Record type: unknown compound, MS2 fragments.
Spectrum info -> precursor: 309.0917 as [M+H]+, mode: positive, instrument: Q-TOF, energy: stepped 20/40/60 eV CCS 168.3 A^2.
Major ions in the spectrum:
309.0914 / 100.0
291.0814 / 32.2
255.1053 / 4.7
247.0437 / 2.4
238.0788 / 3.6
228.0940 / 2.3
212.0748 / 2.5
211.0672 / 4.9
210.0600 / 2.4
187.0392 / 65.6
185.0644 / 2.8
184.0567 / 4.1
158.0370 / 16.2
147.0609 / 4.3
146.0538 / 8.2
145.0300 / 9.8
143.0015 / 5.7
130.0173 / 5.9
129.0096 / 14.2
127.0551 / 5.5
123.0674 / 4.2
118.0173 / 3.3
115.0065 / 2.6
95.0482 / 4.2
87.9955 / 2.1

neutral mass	308.0840
precursor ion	C14H15ClFN4O+
fragments	291.0814 C14H13ClFN4+; 255.1053 C14H12FN4+; 187.0392 C6H8ClN4O+; 147.0609 C10H8F+; 146.0538 C10H7F+
neutral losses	H2O (water) to 291.0814
formula	C14H14ClFN4O
rdbe	9
groups	alcohol, aniline nitrogen, benzene ring, pyrrolidine, pyrimidine, aryl fluoride, aryl chloride
smiles	Nc1ncnc(N2CC(O)CC2c2ccc(F)cc2)c1Cl
